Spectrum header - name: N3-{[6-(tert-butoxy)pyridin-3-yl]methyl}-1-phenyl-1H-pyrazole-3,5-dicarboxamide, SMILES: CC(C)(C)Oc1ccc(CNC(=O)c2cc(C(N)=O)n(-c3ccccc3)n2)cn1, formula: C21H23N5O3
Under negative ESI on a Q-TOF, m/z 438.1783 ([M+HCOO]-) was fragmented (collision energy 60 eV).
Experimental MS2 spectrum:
intense: 186.066 [C10H8N3O-], 141.045 [C9H5N2-], 117.053, 116.051 [C8H6N-]
moderate: 65.013, 186.074, 184.051 [C10H6N3O-], 157.043, 94.029 [C5H4NO-]
faint: 322.015
